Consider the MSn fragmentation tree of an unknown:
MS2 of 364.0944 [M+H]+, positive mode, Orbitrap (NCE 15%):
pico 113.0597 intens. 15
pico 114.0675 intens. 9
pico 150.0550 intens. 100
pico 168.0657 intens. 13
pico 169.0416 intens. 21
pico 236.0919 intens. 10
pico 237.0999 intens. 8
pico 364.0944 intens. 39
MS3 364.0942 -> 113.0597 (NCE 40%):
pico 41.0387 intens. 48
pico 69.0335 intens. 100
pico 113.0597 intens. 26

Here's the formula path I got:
C18H19ClNO5+ -(C12H10ClNO3)-> C6H9O2+
1. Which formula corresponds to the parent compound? C18H18ClNO5
2. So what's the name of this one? Etofibrate
3. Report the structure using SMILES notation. CC(C)(Oc1ccc(Cl)cc1)C(=O)OCCOC(=O)c1cccnc1
